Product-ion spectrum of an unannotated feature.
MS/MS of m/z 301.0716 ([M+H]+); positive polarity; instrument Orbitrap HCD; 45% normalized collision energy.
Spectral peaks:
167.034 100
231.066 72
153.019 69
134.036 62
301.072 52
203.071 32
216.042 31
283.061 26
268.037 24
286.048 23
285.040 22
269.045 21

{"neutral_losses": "CH3 (a methyl radical) to 286.048; H2O (water) to 283.061", "formula": "C16H12O6", "groups": "phenol; methoxy; benzene ring", "smiles": "COc1cc(O)cc2occ(-c3ccc(O)cc3O)c(=O)c12", "name": "Barpisoflavone A", "main_family": "Fabaceae"}
